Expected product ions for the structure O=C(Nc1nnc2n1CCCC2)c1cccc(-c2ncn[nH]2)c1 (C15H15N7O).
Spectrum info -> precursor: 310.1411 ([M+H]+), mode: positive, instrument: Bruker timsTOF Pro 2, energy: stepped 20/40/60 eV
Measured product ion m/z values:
>30% | 144.056 [C8H6N3+], 172.051 [C9H6N3O+], 310.142 [C15H16N7O+]
5-30% | 90.034 [C6H4N+], 117.045
<5% | 102.034 [C7H4N+], 292.131 [C15H14N7+]
Collision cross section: 175.9
